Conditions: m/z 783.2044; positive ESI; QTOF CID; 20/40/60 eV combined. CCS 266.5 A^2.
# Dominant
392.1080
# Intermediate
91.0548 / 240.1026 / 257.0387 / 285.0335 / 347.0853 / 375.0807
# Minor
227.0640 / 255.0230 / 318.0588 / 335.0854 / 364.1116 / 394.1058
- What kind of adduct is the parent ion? [2M+H]+
- Determine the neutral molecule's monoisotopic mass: 391.0991
- Neutral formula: C21H17N3O3S
- Enter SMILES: o1nc(-c2ccsc2)nc1COc1cccc(C(=O)NCc2ccccc2)c1
- What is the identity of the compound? N-benzyl-3-{[3-(thiophen-3-yl)-1,2,4-oxadiazol-5-yl]methoxy}benzamide
